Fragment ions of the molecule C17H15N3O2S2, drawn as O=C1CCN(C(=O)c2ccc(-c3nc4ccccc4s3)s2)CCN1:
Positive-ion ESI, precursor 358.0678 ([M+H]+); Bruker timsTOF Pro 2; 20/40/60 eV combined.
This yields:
mz_values: [243.989,215.994,172.022,358.068,245.985,217.990,97.077]
intensity_values: [100.0,47.7,14.5,12.2,11.0,4.7,2.7]
CCS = 184.0
